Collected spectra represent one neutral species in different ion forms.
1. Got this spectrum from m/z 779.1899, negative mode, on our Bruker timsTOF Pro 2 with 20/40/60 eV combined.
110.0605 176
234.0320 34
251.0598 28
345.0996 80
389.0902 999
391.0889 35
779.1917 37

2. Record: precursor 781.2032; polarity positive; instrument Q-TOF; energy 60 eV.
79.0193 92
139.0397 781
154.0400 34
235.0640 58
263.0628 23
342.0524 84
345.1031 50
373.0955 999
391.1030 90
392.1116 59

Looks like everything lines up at 390.0986 from 779.1899 as [2M-H]-; 390.0980 from 781.2032 as [2M+H]+ neutral.
FORMULA: C19H19ClN2O5
FRAGMENTS: from the [2M-H]- precursor, 389.0902 C19H18ClN2O5-; 234.0320 C12H9ClNO2-; 110.0605 C6H8NO-
SMILES: Cc1oc(CNC(=O)C2CC(=O)N(C)C2c2cccc(Cl)c2)cc1C(=O)O
NAME: 5-({[2-(3-chlorophenyl)-1-methyl-5-oxopyrrolidin-3-yl]formamido}methyl)-2-methylfuran-3-carboxylic acid
